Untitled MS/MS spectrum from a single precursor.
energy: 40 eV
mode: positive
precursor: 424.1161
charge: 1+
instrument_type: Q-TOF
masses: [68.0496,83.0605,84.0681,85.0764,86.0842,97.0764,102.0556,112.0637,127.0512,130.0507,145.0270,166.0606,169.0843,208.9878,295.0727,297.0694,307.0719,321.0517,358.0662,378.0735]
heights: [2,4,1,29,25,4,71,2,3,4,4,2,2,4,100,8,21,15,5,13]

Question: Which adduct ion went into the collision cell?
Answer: [M+H]+
Question: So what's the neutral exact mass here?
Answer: 423.1076
Question: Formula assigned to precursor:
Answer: C16H21F3N3O5S+
Question: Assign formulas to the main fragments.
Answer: 102.0556 C4H8NO2+, 86.0842 C4H10N2+, 85.0764 C4H9N2+
Question: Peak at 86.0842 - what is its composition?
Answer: C4H10N2+
Question: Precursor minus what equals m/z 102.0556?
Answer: C12H13F3N2O3S
Question: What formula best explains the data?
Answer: C16H20F3N3O5S
Question: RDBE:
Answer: 7
Question: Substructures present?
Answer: amide, sulfonamide, carbamate, benzene ring, piperazine, trifluoromethyl
Question: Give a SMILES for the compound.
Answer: CCOC(=O)NCC(=O)N1CCN(S(=O)(=O)c2cccc(C(F)(F)F)c2)CC1
